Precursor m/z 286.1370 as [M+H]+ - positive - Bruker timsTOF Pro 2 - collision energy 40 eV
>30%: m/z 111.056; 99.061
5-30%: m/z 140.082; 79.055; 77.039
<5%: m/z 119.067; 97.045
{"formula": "C13H17F2N3O2", "smiles": "Cc1noc(C2CN(C(=O)C3CCCC(F)(F)C3)C2)n1"}
